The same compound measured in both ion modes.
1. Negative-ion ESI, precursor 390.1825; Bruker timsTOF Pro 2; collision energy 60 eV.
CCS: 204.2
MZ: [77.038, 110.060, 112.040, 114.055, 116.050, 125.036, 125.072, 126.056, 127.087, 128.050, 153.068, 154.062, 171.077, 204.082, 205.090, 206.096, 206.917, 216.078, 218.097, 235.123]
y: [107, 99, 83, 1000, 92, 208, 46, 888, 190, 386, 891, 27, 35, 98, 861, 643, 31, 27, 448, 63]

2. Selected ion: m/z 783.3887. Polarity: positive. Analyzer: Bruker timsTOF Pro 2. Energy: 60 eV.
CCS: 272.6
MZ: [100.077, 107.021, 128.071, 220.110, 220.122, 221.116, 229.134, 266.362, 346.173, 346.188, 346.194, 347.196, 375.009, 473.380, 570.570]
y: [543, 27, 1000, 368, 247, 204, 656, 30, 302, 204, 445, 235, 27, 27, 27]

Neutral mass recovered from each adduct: 391.1898 from 390.1825 as [M-H]-, 391.1907 from 783.3887 as [2M+H]+.
Formula	C23H25N3O3
Fragments	from the [M-H]- precursor, 206.096 C15H12N-, 205.090 C15H11N-, 153.068 C7H9N2O2-, 126.056 C6H8NO2-, 114.055 C5H8NO2-
Smiles	O=C(CN1CCCC1C(=O)O)NCC(c1ccccc1)c1c[nH]c2ccccc12
